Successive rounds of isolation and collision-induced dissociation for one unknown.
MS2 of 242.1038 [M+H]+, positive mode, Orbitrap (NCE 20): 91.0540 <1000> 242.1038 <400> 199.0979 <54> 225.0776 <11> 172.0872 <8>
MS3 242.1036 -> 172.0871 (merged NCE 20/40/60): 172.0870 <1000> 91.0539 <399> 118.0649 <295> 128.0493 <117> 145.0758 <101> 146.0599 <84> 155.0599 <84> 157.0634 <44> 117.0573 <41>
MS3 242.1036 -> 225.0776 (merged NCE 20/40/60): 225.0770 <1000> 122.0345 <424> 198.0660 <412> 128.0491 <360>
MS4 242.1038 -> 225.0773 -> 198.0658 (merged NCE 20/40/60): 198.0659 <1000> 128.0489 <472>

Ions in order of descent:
C12H12N5O+ -(H3N)-> C12H9N4O+ -(CHN)-> C11H8N3O+
Determine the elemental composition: C12H11N5O. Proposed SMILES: Nc1nc(OCc2ccccc2)c2[nH]cnc2n1. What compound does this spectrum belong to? o6-benzylguanine.
